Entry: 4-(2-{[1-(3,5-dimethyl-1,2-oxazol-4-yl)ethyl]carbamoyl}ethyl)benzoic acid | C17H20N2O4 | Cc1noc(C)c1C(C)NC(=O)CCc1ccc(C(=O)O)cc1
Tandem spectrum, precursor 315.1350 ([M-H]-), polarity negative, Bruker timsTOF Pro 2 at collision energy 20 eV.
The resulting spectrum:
ions = [(122.0612,73),(148.0770,1000),(192.0671,217),(271.1462,21),(315.1357,853)]
Collision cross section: 178.5
